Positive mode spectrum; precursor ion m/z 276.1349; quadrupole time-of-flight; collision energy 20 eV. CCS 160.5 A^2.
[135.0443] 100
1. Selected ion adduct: [M+H]+
2. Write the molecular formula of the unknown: C14H17N3O3
3. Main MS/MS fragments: 135.0443 C8H7O2+
4. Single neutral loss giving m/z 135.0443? C6H11N3O
5. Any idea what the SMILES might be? COc1ccccc1C(=O)NC(C)(C)c1nc(C)no1
6. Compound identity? 2-methoxy-N-[2-(3-methyl-1,2,4-oxadiazol-5-yl)propan-2-yl]benzamide
